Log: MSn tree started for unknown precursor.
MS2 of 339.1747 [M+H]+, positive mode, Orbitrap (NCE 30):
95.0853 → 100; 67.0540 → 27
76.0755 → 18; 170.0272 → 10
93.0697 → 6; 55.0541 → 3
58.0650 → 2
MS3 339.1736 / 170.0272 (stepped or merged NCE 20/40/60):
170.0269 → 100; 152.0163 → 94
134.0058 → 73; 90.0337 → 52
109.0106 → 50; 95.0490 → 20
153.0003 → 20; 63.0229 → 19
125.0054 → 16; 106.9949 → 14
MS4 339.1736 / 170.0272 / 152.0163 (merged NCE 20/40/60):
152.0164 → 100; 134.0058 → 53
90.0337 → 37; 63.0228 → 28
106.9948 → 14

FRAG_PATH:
C17H27N2O3S+, minus C10H19NO gives C7H8NO2S+, minus H2O gives C7H6NOS+
Question: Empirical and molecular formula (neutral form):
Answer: C17H26N2O3S
Question: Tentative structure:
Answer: CN(CCO)S(=O)(=O)c1ccccc1CNC1CCC12CCC2
